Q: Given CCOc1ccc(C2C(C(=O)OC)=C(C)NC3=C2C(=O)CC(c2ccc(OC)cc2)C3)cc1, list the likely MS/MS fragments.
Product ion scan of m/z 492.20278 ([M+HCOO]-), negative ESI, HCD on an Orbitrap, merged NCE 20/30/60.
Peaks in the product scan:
strong (>30%): 446.19655 [C27H28NO5-]
medium (5-30%): 93.03411 [C6H5O-] 164.07109 [C9H10NO2-] 254.08165 [C15H12NO3-] 310.10770 [C18H16NO4-] 324.12305 [C19H18NO4-] 356.12738 358.14416 [C23H20NO3-]
